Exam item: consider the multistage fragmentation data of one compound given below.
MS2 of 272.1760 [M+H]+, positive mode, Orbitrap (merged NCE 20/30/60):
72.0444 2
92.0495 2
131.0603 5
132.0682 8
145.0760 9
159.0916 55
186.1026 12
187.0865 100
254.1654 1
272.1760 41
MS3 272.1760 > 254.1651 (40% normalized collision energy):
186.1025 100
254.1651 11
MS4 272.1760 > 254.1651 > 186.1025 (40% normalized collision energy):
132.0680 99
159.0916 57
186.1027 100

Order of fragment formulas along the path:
C16H22N3O+ -(H2O)-> C16H20N3+ -(C5H8)-> C11H12N3+
FORMULA	C16H21N3O
SMILES	O=C(CCCc1nc2ccccc2[nH]1)NC1CCCC1
